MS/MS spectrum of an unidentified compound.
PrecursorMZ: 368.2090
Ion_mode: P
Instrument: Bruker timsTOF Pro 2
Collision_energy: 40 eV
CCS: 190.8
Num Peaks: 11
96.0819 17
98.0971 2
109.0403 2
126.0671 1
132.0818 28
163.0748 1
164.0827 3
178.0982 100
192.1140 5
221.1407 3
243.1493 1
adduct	[M+H]+
fragments	178.0982 C9H12N3O+, 132.0818 C9H10N+, 96.0819 C6H10N+
formula	C20H25N5O2
name	1-(2,3-dihydro-1H-indol-1-yl)-2-{4-[(4-methoxypyrimidin-2-yl)amino]piperidin-1-yl}ethan-1-one
smiles	COc1ccnc(NC2CCN(CC(=O)N3CCc4ccccc43)CC2)n1
